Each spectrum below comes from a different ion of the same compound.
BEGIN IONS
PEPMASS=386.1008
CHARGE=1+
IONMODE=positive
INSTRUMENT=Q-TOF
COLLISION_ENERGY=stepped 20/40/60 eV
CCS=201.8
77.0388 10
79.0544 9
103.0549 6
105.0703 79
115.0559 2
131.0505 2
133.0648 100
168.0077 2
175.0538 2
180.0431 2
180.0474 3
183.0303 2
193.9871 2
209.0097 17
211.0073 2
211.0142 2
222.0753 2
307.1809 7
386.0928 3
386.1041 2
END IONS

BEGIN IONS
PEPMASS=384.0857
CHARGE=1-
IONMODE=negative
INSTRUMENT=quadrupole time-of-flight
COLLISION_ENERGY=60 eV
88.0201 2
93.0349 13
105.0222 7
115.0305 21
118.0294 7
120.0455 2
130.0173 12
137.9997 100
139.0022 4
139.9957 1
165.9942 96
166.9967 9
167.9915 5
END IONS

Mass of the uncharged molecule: 385.0935 from 386.1008 as [M+H]+, 385.0930 from 384.0857 as [M-H]-.
FORMULA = C18H16ClN5O3
FRAGMENTS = from the [M-H]- precursor, 118.0294 C7H4NO-, 93.0349 C6H5O-
SMILES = COc1cc(-n2cnnn2)c(Cl)cc1C(=O)NC1CCOc2ccccc21
